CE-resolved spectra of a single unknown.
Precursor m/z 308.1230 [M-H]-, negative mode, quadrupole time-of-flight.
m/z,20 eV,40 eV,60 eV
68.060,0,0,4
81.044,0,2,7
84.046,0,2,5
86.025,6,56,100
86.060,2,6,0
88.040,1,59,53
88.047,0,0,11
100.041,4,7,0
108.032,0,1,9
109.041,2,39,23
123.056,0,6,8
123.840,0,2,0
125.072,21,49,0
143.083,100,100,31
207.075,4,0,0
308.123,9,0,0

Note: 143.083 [C6H11N2O2-] is the top peak at low CE, replaced by 86.025 [C3H4NO2-] once the energy is high.
FRAGMENTS	143.083 C6H11N2O2-; 125.072 C6H9N2O-; 109.041 C5H5N2O-; 88.040 C3H6NO2-; 86.025 C3H4NO2-
FORMULA	C12H18F3N3O3
SMILES	CNC(=O)C1CN(C(=O)NCC2(C(F)(F)F)CC2)CCO1
